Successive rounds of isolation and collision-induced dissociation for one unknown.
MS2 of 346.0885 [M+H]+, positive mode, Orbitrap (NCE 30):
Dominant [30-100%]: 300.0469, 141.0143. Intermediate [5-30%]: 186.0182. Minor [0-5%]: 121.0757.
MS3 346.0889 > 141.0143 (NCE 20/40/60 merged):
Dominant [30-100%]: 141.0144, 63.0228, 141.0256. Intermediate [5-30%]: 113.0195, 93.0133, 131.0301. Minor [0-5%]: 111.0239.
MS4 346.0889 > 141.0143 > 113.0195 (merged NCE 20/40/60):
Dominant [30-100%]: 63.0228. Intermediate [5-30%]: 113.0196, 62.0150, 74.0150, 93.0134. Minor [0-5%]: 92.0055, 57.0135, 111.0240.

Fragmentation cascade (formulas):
C18H14F2NO4+ -(C11H11NO3)-> C7H3F2O+ -(CO)-> C6H3F2+
Q: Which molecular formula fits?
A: C18H13F2NO4
Q: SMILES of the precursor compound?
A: CCOC(=O)c1oc2ccccc2c1NC(=O)c1c(F)cccc1F
